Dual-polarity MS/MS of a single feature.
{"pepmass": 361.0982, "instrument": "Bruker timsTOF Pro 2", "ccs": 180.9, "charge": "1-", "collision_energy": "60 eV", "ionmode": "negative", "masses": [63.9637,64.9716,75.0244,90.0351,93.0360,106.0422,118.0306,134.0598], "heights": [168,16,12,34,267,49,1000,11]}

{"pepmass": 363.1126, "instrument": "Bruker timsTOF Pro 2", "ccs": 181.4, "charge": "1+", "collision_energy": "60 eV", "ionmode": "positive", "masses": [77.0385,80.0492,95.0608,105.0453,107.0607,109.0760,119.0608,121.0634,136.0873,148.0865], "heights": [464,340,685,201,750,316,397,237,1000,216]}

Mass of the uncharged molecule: 362.1055 from 361.0982 as [M-H]-, 362.1053 from 363.1126 as [M+H]+.
{"formula": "C16H18N4O4S", "fragments": "from the [M-H]- precursor, 118.0306 C7H4NO-, 90.0351 C6H4N-, 63.9637 O2S-", "smiles": "Cn1cc(C2OCCC2NS(=O)(=O)Cc2noc3ccccc23)cn1"}
